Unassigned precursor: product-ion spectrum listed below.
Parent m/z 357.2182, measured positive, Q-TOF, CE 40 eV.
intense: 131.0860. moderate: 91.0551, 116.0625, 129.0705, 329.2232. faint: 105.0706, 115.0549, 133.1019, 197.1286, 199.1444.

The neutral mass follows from [M+H]+ as 357.2182 - 1.0073 = 356.2109 Da.
Of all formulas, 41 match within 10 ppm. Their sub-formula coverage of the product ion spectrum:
C14H28N8OS +0.7 ppm, 100%
C21H28N2O3 +2.6 ppm, 100%
C15H29N6O2P +5.5 ppm, 100%
Tie-break: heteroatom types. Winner C21H28N2O3 (+2.6 ppm, RDBE 9); runner-up C14H28N8OS needs more element kinds.
Fragment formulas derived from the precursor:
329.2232 C20H29N2O2+, loss of carbon monoxide (CO)
131.0860 C10H11+, loss of C11H18N2O3
129.0705 C10H9+, loss of C11H20N2O3
116.0625 C9H8+, loss of C12H21N2O3
91.0551 C7H7+, loss of C14H22N2O3
Rough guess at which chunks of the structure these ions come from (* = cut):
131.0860 *C1(c2cccc(C)c2)CC1
129.0705 *C1(c2cccc(C)c2)CC1
116.0625 *c1cccc(C2(*)CC2)c1
91.0551 *c1cccc(C)c1
Formula C21H28N2O3 - structure Cc1cccc(C2(C(=O)N3CCC(C4CCC(C(N)=O)O4)CC3)CC2)c1.
